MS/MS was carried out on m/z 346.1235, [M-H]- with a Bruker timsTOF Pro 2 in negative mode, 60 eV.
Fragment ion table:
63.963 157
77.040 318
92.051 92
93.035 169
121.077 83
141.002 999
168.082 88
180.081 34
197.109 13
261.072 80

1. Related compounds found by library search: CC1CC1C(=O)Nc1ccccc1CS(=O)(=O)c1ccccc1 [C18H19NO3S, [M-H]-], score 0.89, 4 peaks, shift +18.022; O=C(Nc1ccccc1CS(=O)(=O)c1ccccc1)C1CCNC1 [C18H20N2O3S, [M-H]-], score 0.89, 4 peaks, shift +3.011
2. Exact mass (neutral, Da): 347.1304
3. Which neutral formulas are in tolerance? C11H20F3N3O6 (+1.0 ppm), C17H21N3O3S (+1.2 ppm), C9H22FN5O6S (+9.5 ppm); 71 CHNOPSFCl formulas within 10 ppm
4. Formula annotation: C17H21N3O3S
5. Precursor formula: C17H20N3O3S-
6. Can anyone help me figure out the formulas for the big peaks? 261.072 C13H13N2O2S-, 141.002 C6H5O2S-, 121.077 C7H9N2-, 92.051 C6H6N-, 77.040 C6H5-, 63.963 O2S-
7. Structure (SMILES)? C(C)CNC(=O)NCc1ccccc1NS(=O)(=O)c1ccccc1
